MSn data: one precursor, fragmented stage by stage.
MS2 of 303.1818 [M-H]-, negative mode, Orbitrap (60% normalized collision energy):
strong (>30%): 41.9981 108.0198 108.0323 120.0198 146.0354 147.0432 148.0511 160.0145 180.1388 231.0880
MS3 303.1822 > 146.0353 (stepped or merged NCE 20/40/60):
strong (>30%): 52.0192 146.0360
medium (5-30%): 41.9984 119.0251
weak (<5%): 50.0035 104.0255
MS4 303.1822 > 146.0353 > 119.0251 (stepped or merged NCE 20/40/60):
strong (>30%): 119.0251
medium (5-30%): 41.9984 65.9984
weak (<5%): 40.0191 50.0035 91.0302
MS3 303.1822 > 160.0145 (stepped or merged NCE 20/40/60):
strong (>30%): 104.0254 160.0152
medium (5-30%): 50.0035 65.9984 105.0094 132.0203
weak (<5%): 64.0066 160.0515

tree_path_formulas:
C16H23N4O2- -(C9H19NO)-> C7H4N3O- -(CHN)-> C6H3N2O-
C16H23N4O2- -(C9H21N)-> C7H2N3O2-
formula	C16H24N4O2
smiles	Cc1nn2cc[nH]c(=O)c2c1C(=O)N(CC(C)C)CC(C)C
